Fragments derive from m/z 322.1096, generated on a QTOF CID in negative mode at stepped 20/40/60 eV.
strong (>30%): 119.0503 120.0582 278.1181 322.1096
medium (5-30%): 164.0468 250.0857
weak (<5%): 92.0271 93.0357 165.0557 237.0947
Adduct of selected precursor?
[M-H]-
Possible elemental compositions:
C19H17NO4 (+3.5 ppm), C9H16ClF2N9 (-5.1 ppm), C14H18ClN5O2 (+6.1 ppm), C10H20F3NO7 (-7.1 ppm), C12H22FN3O2S2 (+9.7 ppm); 49 CHNOPSFCl formulas within 10 ppm
What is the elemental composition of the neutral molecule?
C19H17NO4
Does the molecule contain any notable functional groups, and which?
carboxylic acid, benzene ring
Structural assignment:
c1(CCC(=O)O)ccc(OCc2coc(-c3ccccc3)n2)cc1
